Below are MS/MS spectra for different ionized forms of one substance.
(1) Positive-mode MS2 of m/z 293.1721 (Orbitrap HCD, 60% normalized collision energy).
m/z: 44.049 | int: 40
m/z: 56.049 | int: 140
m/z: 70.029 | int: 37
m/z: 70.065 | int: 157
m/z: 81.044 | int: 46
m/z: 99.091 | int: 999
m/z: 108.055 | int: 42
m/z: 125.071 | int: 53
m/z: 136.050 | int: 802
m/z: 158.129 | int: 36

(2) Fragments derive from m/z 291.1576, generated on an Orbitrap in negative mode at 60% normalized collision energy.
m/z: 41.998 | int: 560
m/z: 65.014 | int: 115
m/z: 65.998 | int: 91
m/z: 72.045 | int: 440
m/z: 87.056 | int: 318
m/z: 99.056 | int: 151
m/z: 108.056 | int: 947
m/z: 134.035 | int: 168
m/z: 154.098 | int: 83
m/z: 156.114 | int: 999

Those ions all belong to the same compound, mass 292.1648 from 293.1721 as [M+H]+, 292.1649 from 291.1576 as [M-H]-.
Q: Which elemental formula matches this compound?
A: C13H20N6O2
Q: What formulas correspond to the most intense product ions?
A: from the [M-H]- precursor, 156.114 C7H14N3O-; 108.056 C5H6N3-; 87.056 C3H7N2O-; 72.045 C3H6NO-; 41.998 CNO-
Q: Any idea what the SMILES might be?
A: CNC(=O)CN1CCN(C(=O)Nc2ccnnc2C)CC1
